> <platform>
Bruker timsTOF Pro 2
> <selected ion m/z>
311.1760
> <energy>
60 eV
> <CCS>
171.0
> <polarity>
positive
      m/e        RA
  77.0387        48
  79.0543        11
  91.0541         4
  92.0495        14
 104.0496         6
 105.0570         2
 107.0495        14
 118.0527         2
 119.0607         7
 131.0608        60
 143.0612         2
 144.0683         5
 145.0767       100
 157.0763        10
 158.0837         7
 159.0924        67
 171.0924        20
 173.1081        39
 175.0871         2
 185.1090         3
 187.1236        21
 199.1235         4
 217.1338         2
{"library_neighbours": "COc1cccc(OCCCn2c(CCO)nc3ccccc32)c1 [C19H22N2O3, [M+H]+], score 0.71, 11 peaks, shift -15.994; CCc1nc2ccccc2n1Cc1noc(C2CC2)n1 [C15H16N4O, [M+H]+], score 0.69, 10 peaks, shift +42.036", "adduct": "[M+H]+", "formula": "C19H22N2O2", "fragments": "159.0924 C10H11N2+, 145.0767 C9H9N2+, 131.0608 C8H7N2+", "smiles": "OCCCc1nc2ccccc2n1CCCOc1ccccc1", "name": "3-[1-(3-phenoxypropyl)-1H-1,3-benzodiazol-2-yl]propan-1-ol"}
